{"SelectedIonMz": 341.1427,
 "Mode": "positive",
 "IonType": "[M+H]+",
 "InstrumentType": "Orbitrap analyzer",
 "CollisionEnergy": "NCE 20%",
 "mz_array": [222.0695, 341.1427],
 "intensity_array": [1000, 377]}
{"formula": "C18H20N4OS", "rdbe": "11", "groups": "amide, thioether, benzene ring, pyrrolidine, pyrimidine", "smiles": "O=C(CSc1cc(N2CCCC2)ncn1)N1CCc2ccccc21"}
